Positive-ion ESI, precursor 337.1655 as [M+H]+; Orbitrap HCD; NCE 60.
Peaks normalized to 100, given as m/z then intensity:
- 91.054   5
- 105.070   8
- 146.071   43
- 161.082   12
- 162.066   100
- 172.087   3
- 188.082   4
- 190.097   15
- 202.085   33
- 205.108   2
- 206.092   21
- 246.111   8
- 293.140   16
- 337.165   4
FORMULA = C19H20N4O2
SMILES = c1ccc(CCc2nc(-c3ccnc(N4CCOCC4)c3)no2)cc1
NAME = 4-{4-[5-(2-PHENYLETHYL)-1,2,4-OXADIAZOL-3-YL]PYRIDIN-2-YL}MORPHOLINE
